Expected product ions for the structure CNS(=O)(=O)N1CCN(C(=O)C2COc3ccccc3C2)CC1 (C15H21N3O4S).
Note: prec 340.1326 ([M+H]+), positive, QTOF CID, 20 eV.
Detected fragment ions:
Abundant [> 30 %]: [340.133,133.065,247.145,180.080,87.092]
Less abundant [5–30 %]: [161.060,192.103,105.070]
Low abundance [≤ 5 %]: [149.039]
Ion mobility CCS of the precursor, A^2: 174.3
